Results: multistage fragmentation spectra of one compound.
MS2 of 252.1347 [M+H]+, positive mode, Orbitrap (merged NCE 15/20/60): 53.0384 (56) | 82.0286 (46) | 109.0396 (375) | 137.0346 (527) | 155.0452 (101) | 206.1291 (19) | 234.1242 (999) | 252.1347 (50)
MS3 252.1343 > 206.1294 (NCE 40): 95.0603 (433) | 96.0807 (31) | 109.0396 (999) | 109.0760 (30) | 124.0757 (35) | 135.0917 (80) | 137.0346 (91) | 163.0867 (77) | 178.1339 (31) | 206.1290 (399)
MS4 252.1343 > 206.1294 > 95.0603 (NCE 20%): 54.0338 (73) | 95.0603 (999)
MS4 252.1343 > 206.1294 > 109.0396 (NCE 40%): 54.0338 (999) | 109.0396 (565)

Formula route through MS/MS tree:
C12H18N3O3+ -(CH2O2)-> C11H16N3O+ -(C6H9NO)-> C5H7N2+
C12H18N3O3+ -(CH2O2)-> C11H16N3O+ -(C6H11N)-> C5H5N2O+
Give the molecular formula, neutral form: C12H17N3O3. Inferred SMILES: CC1CCN(C(=O)c2c(C(=O)O)cnn2C)CC1.
